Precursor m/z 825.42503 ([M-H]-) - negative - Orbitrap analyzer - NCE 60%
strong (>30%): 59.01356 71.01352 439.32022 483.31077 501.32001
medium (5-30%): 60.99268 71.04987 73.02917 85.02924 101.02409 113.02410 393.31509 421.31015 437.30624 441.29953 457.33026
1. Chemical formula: C42H66O16
2. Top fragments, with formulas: 483.31077 C30H43O5-, 439.32022 C29H43O3-, 71.01352 C3H3O2-
3. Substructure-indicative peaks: 113.02410 = hexuronic-acid or hexose ring fragment, 59.01356 = acetate or sugar cross-ring ion
4. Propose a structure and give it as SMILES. CC1CCC2(C(=O)OC3OC(COC4OC(CO)C(O)C(O)C4O)C(O)C(O)C3O)CCC3(C)C(=CCC4C5(C)CCC(O)C(C)(C(=O)O)C5CCC43C)C2C1(C)O
